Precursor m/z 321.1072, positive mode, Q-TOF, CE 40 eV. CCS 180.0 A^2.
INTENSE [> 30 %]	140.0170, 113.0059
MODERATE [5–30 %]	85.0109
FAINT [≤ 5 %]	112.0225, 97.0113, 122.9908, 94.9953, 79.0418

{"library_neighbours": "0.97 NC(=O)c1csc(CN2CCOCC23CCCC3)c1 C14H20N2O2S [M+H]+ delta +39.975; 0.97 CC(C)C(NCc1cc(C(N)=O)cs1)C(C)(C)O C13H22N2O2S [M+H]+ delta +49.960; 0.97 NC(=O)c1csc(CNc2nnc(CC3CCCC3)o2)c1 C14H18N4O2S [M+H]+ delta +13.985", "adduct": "[M+H]+", "neutral_mass": "320.0995", "formula": "C16H17FN2O2S", "fragments": "140.0170 C6H6NOS+, 113.0059 C5H5OS+, 85.0109 C4H5S+", "groups": "amide; tertiary amine; benzene ring; morpholine; thiophene; aryl fluoride", "name": "5-{[2-(3-fluorophenyl)morpholin-4-yl]methyl}thiophene-3-carboxamide", "smiles": "c1sc(CN2CCOC(c3cccc(F)c3)C2)cc1C(N)=O"}
